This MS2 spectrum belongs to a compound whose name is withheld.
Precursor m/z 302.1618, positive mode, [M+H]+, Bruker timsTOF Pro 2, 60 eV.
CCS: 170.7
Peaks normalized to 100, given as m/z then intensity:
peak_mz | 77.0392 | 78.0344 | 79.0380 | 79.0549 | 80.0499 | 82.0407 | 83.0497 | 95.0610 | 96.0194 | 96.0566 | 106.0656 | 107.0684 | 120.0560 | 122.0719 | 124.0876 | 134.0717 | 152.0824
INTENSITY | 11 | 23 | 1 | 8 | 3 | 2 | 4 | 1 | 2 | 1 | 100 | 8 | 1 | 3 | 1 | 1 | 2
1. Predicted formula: C15H19N5O2
2. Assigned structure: CCc1cccnc1C(=O)NCC1CCOC1c1ncn[nH]1
